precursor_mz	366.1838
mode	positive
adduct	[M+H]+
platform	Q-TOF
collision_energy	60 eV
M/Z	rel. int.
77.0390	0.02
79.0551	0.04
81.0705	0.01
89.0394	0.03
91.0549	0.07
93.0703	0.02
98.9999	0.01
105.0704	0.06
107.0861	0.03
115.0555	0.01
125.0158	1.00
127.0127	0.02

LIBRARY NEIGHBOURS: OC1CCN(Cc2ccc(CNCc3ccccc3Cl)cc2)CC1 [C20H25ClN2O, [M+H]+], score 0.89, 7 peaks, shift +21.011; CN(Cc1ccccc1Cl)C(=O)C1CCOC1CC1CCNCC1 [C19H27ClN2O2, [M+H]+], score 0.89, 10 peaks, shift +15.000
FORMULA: C20H28ClNO3
FRAGMENTS: 125.0158 C7H6Cl+, 107.0861 C8H11+, 105.0704 C8H9+, 91.0549 C7H7+, 89.0394 C7H5+, 79.0551 C6H7+
DIAGNOSTIC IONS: 125.0158 = chlorobenzyl; 91.0549 = benzyl/tropylium
SMILES: CC(Cc1ccccc1Cl)C(=O)NCC1CCC2(CCOCC2)C1O
